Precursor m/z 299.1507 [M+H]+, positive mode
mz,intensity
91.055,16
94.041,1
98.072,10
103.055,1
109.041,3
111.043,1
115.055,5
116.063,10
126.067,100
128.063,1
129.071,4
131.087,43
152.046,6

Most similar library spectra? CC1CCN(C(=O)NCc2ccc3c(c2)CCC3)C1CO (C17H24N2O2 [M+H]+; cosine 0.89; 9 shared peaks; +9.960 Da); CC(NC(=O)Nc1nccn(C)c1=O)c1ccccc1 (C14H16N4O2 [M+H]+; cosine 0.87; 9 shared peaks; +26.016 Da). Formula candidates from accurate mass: C16H18N4O2 (+1.5 ppm), C12H23FO7 (+2.2 ppm), C14H23N2O3P (-4.0 ppm); 28 CHNOPSFCl formulas within 10 ppm. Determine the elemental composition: C16H18N4O2. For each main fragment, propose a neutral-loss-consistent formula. 131.087 C10H11+, 126.067 C5H8N3O+, 91.055 C7H7+. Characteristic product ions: 91.055 = benzyl/tropylium. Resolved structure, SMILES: Cn1ccnc(NC(=O)NCc2ccc(C3CC3)cc2)c1=O. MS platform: Bruker timsTOF Pro 2. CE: 40 eV. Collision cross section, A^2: 176.1.
